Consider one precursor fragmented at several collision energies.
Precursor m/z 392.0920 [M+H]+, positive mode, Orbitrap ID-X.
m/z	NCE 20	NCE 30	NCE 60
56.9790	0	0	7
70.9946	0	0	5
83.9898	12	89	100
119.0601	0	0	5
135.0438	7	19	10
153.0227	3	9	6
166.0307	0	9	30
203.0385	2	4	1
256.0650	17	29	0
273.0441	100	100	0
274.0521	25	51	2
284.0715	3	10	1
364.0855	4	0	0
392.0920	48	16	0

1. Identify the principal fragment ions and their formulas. 284.0715 C12H10N7S+; 273.0441 C12H9N4O2S+; 166.0307 C6H6N4S+; 135.0438 C8H7O2+
2. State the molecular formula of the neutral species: C18H13N7O2S
3. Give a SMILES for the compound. c1ccc2c(c1)nnn2Cc1nnc2sc(C3COc4ccccc4O3)nn12
